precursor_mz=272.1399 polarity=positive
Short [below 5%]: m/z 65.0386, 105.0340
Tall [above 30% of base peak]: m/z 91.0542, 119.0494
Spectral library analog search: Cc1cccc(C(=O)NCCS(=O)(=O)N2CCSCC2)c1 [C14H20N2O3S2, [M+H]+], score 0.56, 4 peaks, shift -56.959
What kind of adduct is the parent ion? [M+H]+
Determine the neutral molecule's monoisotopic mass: 271.1321
Which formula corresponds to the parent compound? C15H17N3O2
MS2 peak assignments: 119.0494 C8H7O+; 91.0542 C7H7+
Identify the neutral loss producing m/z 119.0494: C7H11N3O
Report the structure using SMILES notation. Cc1ccc(C(=O)N2CCCCC2c2ncon2)cc1
MS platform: Bruker timsTOF Pro 2
Collision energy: 40 eV
CCS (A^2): 159.3
